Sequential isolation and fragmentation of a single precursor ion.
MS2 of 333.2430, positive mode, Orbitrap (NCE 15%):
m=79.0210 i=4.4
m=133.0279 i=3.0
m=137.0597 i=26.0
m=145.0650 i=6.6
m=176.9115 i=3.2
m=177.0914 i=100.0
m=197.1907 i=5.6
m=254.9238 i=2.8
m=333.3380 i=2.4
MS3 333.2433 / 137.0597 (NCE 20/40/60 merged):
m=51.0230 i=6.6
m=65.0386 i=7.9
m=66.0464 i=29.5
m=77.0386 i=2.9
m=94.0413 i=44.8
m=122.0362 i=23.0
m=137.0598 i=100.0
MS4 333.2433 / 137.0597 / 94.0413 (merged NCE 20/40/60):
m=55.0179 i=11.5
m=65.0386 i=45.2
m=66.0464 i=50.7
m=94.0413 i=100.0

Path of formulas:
C21H33O3+, minus C13H24O gives C8H9O2+, minus C2H3O gives C6H6O+
adduct	[M+H-H2O]+
formula	C21H34O4
smiles	CCCCCCCCCC(O)CC(=O)CCc1ccc(O)c(OC)c1
name	10-Gingerol
